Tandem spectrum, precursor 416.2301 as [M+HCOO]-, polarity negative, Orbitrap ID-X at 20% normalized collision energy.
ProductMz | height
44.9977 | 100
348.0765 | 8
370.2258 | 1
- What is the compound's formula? C20H29N5O2
- Substructures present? amide, pyrrolidine, imidazole
- Proposed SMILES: C1(CNC(C)=O)CN(C(=O)c2ccn(C(C)C)c2C)CC1c1cncn1C
